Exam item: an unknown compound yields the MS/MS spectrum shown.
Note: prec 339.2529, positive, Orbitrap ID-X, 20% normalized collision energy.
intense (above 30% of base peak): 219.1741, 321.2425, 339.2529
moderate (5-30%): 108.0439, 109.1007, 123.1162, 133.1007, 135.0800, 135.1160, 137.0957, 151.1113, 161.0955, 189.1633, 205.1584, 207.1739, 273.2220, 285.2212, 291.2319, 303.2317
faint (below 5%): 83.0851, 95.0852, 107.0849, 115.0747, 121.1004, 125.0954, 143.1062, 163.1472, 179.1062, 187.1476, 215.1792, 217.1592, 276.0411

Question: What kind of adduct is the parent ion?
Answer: [M+H]+
Question: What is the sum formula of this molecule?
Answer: C20H34O4
Question: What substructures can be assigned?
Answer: ketone; alcohol
Question: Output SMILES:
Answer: CC1=CC(=O)C2C(C)(C)CCCC2(C)C1CCC(C)(O)C(O)CO
